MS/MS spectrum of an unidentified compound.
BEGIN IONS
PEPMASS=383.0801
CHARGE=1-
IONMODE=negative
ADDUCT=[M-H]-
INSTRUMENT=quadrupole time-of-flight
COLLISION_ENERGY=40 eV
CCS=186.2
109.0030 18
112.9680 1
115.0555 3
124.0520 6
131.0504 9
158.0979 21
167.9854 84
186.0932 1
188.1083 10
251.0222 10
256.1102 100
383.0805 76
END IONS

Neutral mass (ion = [M-H]-): 383.0801 + 1.0073 = 384.0874 Da.
Searched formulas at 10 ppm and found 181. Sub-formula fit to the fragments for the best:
C9H15F3N10S2 -0.2 ppm, 100%
C19H17N2O5P -0.3 ppm, 100%
C16H15F3N4O2S +1.5 ppm, 100%
While C16H15F3N4O2S and C9H15F3N10S2 explain an equal share of the peaks, the assignment goes to C16H15F3N4O2S (+1.5 ppm, RDBE 10).
Sub-formulas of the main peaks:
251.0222 C7H6F3N4OS-, loss of C9H8O
188.1083 C12H14NO-, loss of C4F3N3OS
167.9854 C3HF3N3S-, loss of C13H13NO2
158.0979 C11H12N-, loss of C5H2F3N3O2S
131.0504 C9H7O-, loss of C7H7F3N4OS
Putative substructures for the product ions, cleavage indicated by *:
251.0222 *CCN(C*)C(=O)Nc1nnc(C(F)(F)F)s1
188.1083 *N1CCOC2(CCc3ccccc32)C1
167.9854 *Nc1nnc(C(F)(F)F)s1
131.0504 *OC1(*)CCc2ccccc21
With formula C16H15F3N4O2S, the structure that explains the spectrum is c12ccccc1CCC21CN(C(=O)Nc2nnc(C(F)(F)F)s2)CCO1.
